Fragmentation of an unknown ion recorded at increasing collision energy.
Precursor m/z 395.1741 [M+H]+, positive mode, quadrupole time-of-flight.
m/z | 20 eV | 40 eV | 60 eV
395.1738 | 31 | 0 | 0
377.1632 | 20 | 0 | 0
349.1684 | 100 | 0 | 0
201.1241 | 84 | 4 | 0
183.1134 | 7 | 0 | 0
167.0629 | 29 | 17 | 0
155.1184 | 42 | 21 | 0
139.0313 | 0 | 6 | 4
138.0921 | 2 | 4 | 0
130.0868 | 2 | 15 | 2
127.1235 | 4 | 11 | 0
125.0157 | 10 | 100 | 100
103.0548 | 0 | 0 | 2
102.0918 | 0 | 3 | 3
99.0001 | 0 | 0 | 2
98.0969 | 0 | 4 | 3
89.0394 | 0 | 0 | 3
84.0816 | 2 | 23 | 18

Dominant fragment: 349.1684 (C19H26ClN2O2+) at low energy, 125.0157 (C7H6Cl+) at high energy.
Annotate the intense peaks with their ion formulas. 377.1632 C20H26ClN2O3+; 349.1684 C19H26ClN2O2+; 201.1241 C9H17N2O3+; 167.0629 C10H12Cl+; 155.1184 C8H15N2O+; 130.0868 C6H12NO2+; 127.1235 C7H15N2+; 125.0157 C7H6Cl+. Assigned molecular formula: C20H27ClN2O4. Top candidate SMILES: c1c(Cl)cccc1C(C(=O)NC1CCN(C(C(=O)O)C(C)C)C1=O)C(C)C.
